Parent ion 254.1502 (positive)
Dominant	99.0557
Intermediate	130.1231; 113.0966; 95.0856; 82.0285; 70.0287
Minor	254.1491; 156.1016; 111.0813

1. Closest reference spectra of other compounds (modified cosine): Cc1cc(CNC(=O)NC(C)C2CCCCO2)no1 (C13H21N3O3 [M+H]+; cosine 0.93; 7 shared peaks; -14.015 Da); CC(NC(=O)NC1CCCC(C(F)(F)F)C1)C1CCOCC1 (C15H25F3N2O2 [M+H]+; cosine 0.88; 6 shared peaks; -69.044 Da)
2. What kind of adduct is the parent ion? [M+H]+
3. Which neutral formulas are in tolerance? C12H19N3O3 (+1.1 ppm), C10H21F2N3S (+2.0 ppm), C7H20ClN7O (+4.5 ppm), C12H22ClF2N (+8.1 ppm), C12H19F4N (-9.6 ppm); 9 CHNOPSFCl formulas within 10 ppm
4. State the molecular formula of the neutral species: C12H19N3O3
5. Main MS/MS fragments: 130.1231 C7H16NO+; 113.0966 C7H13O+; 99.0557 C4H7N2O+; 95.0856 C7H11+; 82.0285 C4H4NO+; 70.0287 C3H4NO+
6. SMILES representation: CC(NC(=O)NCc1ccon1)C1CCCCO1
7. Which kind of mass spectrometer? Bruker timsTOF Pro 2
8. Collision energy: 20/40/60 eV combined
9. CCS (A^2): 153.9
